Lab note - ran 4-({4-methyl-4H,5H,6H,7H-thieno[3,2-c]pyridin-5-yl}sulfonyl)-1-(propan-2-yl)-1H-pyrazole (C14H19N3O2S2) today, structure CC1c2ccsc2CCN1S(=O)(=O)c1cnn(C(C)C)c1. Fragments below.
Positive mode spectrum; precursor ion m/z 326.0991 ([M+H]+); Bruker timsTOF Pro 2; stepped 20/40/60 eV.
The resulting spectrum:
(77.0400,7%)
(97.0116,6%) C5H5S+
(103.0549,3%)
(111.0274,100%) C6H7S+
(125.0430,7%) C7H9S+
(130.9919,29%) C3H3N2O2S+
(133.0075,3%) C3H5N2O2S+
(137.0429,14%) C8H9S+
(152.0536,6%) C8H10NS+
(153.0638,4%)
(154.0697,3%) C8H12NS+
(160.0182,30%)
(173.0386,20%)
(202.0654,13%) C7H12N3O2S+
(216.0153,3%) C8H10NO2S2+
(284.0538,37%) C11H14N3O2S2+
(326.1003,98%) C14H20N3O2S2+
Collision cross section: 171.9
